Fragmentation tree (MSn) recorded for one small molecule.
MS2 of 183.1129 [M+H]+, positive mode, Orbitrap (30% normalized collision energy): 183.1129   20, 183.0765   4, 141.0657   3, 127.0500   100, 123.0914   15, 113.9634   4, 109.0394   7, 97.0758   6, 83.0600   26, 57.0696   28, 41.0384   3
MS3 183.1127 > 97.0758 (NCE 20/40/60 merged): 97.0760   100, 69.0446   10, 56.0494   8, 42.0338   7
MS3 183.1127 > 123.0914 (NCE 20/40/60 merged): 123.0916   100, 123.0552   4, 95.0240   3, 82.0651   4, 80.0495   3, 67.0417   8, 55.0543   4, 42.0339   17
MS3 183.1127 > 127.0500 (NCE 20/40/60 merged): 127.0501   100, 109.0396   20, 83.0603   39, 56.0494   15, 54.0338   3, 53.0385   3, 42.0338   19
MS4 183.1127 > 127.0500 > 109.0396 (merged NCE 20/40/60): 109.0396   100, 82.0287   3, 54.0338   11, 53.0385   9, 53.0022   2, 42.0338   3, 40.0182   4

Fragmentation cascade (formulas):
C9H15N2O2+ -(C4H6O2)-> C5H9N2+
C9H15N2O2+ -(C2H4O2)-> C7H11N2+
C9H15N2O2+ -(C4H8)-> C5H7N2O2+ -(H2O)-> C5H5N2O+
Elemental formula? C9H14N2O2. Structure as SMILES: CCC(C)n1ncc(C(=O)O)c1C.
